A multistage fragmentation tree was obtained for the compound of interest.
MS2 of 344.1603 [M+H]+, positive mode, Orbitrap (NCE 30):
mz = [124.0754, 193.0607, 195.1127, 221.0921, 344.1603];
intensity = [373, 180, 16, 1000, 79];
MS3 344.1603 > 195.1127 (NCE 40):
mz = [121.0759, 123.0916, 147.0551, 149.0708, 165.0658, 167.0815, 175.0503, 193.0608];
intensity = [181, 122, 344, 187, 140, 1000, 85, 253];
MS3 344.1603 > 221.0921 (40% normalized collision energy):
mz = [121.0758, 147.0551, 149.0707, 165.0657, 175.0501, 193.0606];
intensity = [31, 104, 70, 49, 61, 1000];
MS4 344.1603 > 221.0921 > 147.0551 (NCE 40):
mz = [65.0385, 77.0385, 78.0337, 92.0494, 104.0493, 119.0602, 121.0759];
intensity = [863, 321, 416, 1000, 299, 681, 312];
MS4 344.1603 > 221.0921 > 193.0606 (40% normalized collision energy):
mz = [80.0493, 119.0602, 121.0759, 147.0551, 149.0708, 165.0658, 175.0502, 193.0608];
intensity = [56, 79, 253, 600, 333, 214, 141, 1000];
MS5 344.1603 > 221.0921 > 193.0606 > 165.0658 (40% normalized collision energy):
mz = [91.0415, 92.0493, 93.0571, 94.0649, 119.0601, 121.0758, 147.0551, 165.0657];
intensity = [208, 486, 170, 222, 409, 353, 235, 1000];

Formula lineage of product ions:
C18H22N3O4+ -(C8H7NO2)-> C10H15N2O2+
C18H22N3O4+ -(C7H9NO)-> C11H13N2O3+ -(C3H6O2)-> C8H7N2O+
C18H22N3O4+ -(C7H9NO)-> C11H13N2O3+ -(C2H4)-> C9H9N2O3+ -(CO)-> C8H9N2O2+
- what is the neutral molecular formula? C18H21N3O4
- Inferred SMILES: CCOC(=O)c1cc(NC(=O)Nc2cccc(OC)c2)c(C)nc1C
